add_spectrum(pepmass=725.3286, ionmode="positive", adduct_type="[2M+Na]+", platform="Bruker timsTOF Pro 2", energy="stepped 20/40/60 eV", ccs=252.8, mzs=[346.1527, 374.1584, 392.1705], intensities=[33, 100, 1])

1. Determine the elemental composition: C19H21N5O2
2. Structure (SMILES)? c1nnnn1-c1cccc(C(=O)NC(c2ccc(OC)cc2)C(C)C)c1
